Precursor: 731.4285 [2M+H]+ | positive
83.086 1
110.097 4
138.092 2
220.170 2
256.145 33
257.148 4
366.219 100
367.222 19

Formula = C22H27N3O2
Smiles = C(=O)(CC1CCCC1)N1CC2CCCC2(c2nc(-c3ccccc3)no2)C1
Instrument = Bruker timsTOF Pro 2
Collision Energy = 20/40/60 eV combined
Ccs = 273.5
